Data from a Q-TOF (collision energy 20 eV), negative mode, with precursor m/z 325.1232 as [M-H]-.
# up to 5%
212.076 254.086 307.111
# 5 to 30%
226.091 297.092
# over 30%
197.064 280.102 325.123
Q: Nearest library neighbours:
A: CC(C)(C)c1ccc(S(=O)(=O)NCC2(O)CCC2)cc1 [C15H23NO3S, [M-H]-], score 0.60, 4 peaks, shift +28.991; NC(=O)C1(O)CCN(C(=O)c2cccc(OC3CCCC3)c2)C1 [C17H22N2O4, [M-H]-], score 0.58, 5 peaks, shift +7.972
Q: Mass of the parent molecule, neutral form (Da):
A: 326.1300
Q: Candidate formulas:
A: C15H22N2O4S (+1.4 ppm), C18H18F4O (+3.4 ppm), C11H21F2N4O3P (-4.5 ppm), C15H19FN2O5 (+8.2 ppm), C15H23ClN4S (-8.3 ppm); 53 CHNOPSFCl formulas within 10 ppm
Q: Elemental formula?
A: C15H22N2O4S
Q: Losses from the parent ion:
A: CH3NO (formamide (or NH3 + CO)) to 280.102
Q: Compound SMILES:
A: CCC(C)c1ccc(S(=O)(=O)N2CCC(O)(C(N)=O)C2)cc1
